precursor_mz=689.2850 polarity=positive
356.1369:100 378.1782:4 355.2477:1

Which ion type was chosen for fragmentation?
[2M+Na]+
Best-fit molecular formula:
C20H19N3O2
What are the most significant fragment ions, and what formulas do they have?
356.1369 C20H19N3NaO2+
Instrument:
Bruker timsTOF Pro 2
Collision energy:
20/40/60 eV combined
Collision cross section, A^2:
271.2
